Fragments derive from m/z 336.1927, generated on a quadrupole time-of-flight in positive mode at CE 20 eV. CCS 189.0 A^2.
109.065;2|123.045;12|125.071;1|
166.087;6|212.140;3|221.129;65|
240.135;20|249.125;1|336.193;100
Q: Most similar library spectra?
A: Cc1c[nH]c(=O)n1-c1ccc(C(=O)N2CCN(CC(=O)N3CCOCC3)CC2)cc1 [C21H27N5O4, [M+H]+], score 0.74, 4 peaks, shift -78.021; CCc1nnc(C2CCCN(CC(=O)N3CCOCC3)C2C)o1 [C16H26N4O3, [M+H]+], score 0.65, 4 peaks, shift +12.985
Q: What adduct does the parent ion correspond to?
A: [M+H]+
Q: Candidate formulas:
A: C17H25N3O4 (+2.7 ppm), C15H27F2N3OS (+3.4 ppm), C15H22FN7O (-4.7 ppm), C13H27FN5O2P (-9.6 ppm); 27 CHNOPSFCl formulas within 10 ppm
Q: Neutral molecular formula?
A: C17H25N3O4
Q: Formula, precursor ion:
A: C17H26N3O4+
Q: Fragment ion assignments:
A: 240.135 C11H18N3O3+, 221.129 C12H17N2O2+, 212.140 C10H18N3O2+, 166.087 C9H12NO2+, 123.045 C7H7O2+
Q: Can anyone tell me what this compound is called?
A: 2-[4-(3,5-dimethylfuran-2-carbonyl)piperazin-1-yl]-1-(morpholin-4-yl)ethan-1-one
Q: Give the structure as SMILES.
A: c1(C(=O)N2CCN(CC(=O)N3CCOCC3)CC2)oc(C)cc1C
